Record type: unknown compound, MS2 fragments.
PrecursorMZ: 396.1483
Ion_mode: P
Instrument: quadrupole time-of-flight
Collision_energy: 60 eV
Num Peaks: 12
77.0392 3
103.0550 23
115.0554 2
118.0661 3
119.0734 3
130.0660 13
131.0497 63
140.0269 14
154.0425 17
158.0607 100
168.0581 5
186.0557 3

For [M+H]+ the neutral molecule weighs 396.1483 - 1.0073 = 395.1410.
Taking C22H22ClN3O2 from the 124 candidates at 10 ppm (+2.5 ppm error, RDBE 13).
Consistent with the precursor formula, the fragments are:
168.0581 C9H11ClN+, loss of C13H12N2O2
158.0607 C10H8NO+, loss of C12H15ClN2O
154.0425 C8H9ClN+, loss of C14H14N2O2
140.0269 C7H7ClN+, loss of C15H16N2O2
130.0660 C9H8N+, loss of C13H15ClN2O2
118.0661 C8H8N+, loss of C14H15ClN2O2
103.0550 C8H7+, loss of C14H16ClN3O2
Q: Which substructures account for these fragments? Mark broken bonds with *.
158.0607 *Cc1cc2ccccc2c(=O)[nH]1
This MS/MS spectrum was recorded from O=C(Cc1cc2ccccc2c(=O)[nH]1)N1CCCN(c2ccccc2Cl)CC1, which has the formula C22H22ClN3O2.
